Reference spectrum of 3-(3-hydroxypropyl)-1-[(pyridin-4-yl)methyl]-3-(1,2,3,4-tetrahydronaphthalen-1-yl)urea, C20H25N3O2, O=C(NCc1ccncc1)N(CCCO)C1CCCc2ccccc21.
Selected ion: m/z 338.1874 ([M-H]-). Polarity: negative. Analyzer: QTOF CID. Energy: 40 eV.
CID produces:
**> 30 %** 78.0349 / 91.0547 / 105.0449 / 133.0399
**5–30 %** 116.0528 / 131.0493
**≤ 5 %** 208.1072
